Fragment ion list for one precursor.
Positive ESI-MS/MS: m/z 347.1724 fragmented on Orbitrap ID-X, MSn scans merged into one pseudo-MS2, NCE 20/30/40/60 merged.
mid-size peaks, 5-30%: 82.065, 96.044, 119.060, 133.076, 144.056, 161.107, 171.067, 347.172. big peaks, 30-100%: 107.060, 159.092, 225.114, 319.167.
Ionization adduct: [M+H]+. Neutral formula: C18H18N8. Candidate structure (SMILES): c1ccc(NCC2CCN(c3nc4ccccc4n4nnnc34)C2)nc1.
